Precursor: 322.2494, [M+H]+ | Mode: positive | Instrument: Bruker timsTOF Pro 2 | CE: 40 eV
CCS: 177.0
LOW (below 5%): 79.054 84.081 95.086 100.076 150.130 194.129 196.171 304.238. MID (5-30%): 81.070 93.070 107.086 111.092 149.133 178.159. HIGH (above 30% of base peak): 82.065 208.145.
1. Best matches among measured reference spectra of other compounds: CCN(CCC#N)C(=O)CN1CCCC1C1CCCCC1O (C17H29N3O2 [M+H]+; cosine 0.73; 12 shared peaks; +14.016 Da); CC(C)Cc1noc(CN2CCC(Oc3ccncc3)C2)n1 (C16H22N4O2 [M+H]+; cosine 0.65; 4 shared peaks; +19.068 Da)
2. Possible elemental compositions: C18H31N3O2 (+1.5 ppm), C16H36NO3P (-3.6 ppm), C15H35N3O2S (-8.9 ppm); 11 CHNOPSFCl formulas within 10 ppm
3. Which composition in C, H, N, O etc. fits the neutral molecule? C18H31N3O2
4. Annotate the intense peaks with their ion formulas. 208.145 C11H18N3O+; 178.159 C12H20N+; 149.133 C11H17+; 93.070 C7H9+; 82.065 C5H8N+
5. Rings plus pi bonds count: 5
6. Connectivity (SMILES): CCN(CCC#N)C(=O)CN1CCCC1C1CCCCC1(C)O
